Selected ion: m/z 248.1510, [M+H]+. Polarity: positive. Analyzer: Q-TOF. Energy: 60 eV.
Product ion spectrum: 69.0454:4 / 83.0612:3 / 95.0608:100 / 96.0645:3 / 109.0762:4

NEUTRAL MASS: 247.1433
FORMULA: C12H17N5O
GROUPS: amide, imidazole, pyrazole
SMILES: CC(C(=O)N(C)Cc1nccn1C)n1cccn1
